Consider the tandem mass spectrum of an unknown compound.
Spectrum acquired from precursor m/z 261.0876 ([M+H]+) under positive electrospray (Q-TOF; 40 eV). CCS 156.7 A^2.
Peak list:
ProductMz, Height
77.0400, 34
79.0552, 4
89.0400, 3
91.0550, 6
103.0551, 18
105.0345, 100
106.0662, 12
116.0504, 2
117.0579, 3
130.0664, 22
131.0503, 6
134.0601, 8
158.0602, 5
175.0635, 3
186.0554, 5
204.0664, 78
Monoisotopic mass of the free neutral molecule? 260.0797. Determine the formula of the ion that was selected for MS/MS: C13H13N2O4+. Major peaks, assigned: 204.0664 C11H10NO3+; 186.0554 C11H8NO2+; 158.0602 C10H8NO+; 130.0664 C9H8N+; 77.0400 C6H5+. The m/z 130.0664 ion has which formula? C9H8N+. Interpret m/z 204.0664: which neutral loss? C2H3NO. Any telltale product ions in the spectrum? 77.0400 = phenyl. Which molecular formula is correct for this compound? C13H12N2O4. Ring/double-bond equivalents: 9. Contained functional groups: ester; amide; benzene ring. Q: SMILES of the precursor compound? Cc1noc(-c2ccccc2)c1C(=O)OCC(N)=O.
